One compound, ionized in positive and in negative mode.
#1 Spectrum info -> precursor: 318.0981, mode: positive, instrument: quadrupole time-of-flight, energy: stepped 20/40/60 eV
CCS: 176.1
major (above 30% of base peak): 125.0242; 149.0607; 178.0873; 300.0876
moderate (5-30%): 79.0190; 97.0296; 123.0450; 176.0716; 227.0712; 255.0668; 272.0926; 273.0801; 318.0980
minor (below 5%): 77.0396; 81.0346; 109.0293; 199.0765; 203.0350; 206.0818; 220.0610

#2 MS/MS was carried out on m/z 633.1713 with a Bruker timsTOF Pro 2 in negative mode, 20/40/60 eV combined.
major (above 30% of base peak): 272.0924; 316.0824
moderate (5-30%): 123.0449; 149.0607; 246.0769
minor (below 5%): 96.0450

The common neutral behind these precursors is 317.0908 from 318.0981 as [M+H]+, 317.0893 from 633.1713 as [2M-H]-.
- Formula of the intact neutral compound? C16H15NO6
- Main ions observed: from the [2M-H]- precursor, 316.0824 C16H14NO6-; 272.0924 C15H14NO4-; 246.0769 C13H12NO4-; 149.0607 C9H9O2-; 123.0449 C7H7O2-
- Structure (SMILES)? O=C(Cc1ccc2c(c1)OCCO2)NCc1ccc(C(=O)O)o1
